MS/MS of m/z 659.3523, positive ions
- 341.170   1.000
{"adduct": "[2M+Na]+", "neutral_mass": "318.1804", "formula": "C15H22N6O2", "instrument": "Bruker timsTOF Pro 2", "collision_energy": "20 eV", "ccs": "245.3"}
